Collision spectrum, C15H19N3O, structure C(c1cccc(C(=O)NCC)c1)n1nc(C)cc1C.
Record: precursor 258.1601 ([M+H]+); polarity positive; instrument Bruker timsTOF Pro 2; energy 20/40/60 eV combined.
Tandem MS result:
65.039 7
77.039 3 C6H5+
89.039 2 C7H5+
90.047 3 C7H6+
91.055 82 C7H7+
106.066 3 C7H8N+
119.050 100 C8H7O+
134.061 2 C8H8NO+
162.092 45 C10H12NO+
213.103 19 C13H13N2O+
258.161 31 C15H20N3O+
CCS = 164.6
